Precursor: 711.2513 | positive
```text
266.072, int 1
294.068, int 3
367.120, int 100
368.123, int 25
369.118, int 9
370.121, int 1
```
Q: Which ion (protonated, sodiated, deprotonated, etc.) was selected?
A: [2M+Na]+
Q: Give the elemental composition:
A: C17H20N4O2S
Q: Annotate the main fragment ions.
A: 367.120 C17H20N4NaO2S+
Q: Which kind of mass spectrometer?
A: Bruker timsTOF Pro 2
Q: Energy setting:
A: 20/40/60 eV combined
Q: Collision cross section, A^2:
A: 252.6
